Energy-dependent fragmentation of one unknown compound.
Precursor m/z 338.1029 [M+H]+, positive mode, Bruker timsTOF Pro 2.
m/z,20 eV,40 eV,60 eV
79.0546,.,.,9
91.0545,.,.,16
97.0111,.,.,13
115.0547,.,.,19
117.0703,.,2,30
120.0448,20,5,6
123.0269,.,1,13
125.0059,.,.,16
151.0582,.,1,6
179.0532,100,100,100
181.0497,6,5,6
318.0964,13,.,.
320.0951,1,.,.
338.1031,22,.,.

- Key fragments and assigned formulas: 318.0964 C17H17FNO2S+, 125.0059 C6H5OS+, 123.0269 C7H7S+, 120.0448 C7H6NO+, 97.0111 C5H5S+
- Formula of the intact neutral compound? C17H17F2NO2S
- Compound: N-[2-(difluoromethoxy)phenyl]-4H,5H,6H,7H,8H-cyclohepta[b]thiophene-2-carboxamide
- Connectivity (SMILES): O=C(Nc1ccccc1OC(F)F)c1cc2c(s1)CCCCC2
